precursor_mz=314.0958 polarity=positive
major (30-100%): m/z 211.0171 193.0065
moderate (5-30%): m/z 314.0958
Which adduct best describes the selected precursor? [M+H]+. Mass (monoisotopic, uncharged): 313.0885. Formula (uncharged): C16H15N3O2S. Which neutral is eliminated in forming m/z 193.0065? C8H11N. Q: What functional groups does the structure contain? amide, benzene ring, thiazole, pyrimidine. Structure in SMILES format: CCN(C(=O)c1cnc2scc(C)n2c1=O)c1ccccc1. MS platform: Orbitrap ID-X. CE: 20% (normalized).
